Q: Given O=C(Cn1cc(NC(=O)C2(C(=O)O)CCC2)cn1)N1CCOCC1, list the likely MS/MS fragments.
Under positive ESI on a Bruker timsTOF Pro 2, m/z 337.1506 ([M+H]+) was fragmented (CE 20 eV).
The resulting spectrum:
strong (>30%): 211.1196 [C9H15N4O2+] 337.1518 [C15H21N4O5+]
medium (5-30%): 204.0775 [C10H10N3O2+] 275.1512 [C14H19N4O2+] 291.1096 [C13H15N4O4+] 293.1617 [C14H21N4O3+] 319.1410 [C15H19N4O4+]
weak (<5%): 232.0727 [C11H10N3O3+]
Ion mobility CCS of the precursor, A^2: 187.3
